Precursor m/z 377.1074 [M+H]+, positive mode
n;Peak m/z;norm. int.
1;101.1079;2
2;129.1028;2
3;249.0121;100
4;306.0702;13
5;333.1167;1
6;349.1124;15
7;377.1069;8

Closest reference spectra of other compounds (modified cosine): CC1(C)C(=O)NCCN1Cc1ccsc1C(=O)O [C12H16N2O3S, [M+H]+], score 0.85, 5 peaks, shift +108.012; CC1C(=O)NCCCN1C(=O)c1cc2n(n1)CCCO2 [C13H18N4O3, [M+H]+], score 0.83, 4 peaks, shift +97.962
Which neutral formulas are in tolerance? C13H16N10S2 (+0.1 ppm), C19H18ClFN2O3 (+3.0 ppm), C10H14F2N10O2S (+3.0 ppm), C13H17FN4O8 (-7.8 ppm); 144 CHNOPSFCl formulas within 10 ppm
Provide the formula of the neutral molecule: C19H18ClFN2O3
How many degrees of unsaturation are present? 11
Which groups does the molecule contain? amide; lactam; benzene ring; aryl fluoride; aryl chloride
Predicted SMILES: c1(Cl)ccc(Oc2ccc(F)cc2)c(C(=O)N2CCCNC(=O)C2C)c1
Instrument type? Bruker timsTOF Pro 2
Which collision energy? 20 eV
Collision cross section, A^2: 187.1
